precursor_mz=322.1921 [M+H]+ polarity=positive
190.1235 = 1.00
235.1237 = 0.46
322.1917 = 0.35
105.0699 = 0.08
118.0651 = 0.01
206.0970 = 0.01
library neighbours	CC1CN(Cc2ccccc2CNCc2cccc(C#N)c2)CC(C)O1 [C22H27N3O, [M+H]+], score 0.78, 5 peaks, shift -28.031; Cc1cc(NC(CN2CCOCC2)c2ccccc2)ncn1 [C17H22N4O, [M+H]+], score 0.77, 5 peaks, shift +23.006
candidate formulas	C20H23N3O (+2.2 ppm), C12H24F5N3O (+2.7 ppm), C10H24FN9S (-3.5 ppm), C15H23F4N3 (+6.3 ppm); 17 CHNOPSFCl formulas within 10 ppm
formula	C20H23N3O
precursor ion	C20H24N3O+
groups	secondary amine; tertiary amine; nitrile; benzene ring; morpholine
smiles	N#Cc1cccc(CNCc2ccccc2CN2CCOCC2)c1
instrument	Bruker timsTOF Pro 2
collision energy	20 eV
ccs	175.7
